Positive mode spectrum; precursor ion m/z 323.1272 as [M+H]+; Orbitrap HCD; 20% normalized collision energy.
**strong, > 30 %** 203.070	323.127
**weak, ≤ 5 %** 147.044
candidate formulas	C12H22N2O6S (+0.2 ppm), C20H18O4 (-1.8 ppm), C10H22ClF3N4S (-2.0 ppm), C10H20Cl2N8 (+3.5 ppm), C13H23FN2O2S2 (+4.4 ppm); 31 CHNOPSFCl formulas within 5 ppm
formula	C20H18O4
precursor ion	C20H19O4+
class	Phenylpropanoids and polyketides / Linear 1,3-diarylpropanoids
np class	Shikimates and Phenylpropanoids; Flavonoids
groups	ketone, phenol, benzene ring
smiles	CC1(C)C=Cc2c(ccc(C(=O)C=Cc3ccc(O)cc3)c2O)O1
name	Isobavachromene
reported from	Dorstenia poinsettifolia, Dorstenia barteri, among others
